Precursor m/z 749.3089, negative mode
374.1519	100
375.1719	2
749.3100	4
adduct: [2M-H]-
formula: C22H21N3O3
fragments: 374.1519 C22H20N3O3-
instrument: Bruker timsTOF Pro 2
collision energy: 20 eV
ccs: 281.1
